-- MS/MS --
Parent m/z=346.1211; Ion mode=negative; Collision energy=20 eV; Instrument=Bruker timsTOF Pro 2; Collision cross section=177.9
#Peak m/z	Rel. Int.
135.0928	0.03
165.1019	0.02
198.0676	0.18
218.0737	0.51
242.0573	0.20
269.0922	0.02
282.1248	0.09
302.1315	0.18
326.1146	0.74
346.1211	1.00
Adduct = [M-H]-
Neutral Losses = FH (hydrogen fluoride) to 326.1146, CO2 (carbon dioxide) to 302.1315
Formula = C17H18FN3O4
Smiles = Cc1c(C(=O)Nc2cc(C(=O)O)ccc2F)cnn1C1CCOCC1
Name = 4-fluoro-3-[5-methyl-1-(oxan-4-yl)-1H-pyrazole-4-amido]benzoic acid
